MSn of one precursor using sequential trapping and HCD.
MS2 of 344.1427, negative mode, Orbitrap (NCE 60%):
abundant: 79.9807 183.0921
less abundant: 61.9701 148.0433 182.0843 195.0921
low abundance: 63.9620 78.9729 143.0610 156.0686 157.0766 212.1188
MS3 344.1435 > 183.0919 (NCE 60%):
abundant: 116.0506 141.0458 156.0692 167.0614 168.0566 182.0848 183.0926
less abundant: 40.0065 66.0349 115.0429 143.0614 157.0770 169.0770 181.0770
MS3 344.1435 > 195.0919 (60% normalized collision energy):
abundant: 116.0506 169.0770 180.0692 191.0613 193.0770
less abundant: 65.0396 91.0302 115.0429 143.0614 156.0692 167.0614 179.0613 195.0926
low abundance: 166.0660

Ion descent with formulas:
C18H22N3O2S- -(C6H11NO2S)-> C12H11N2-
C18H22N3O2S- -(C5H11NO2S)-> C13H11N2-
Give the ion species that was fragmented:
[M-H]-
Neutral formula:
C18H23N3O2S
Propose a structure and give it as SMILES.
O=S(=O)(CCC1CC1)N1CCCC1c1ncc(-c2ccccc2)[nH]1
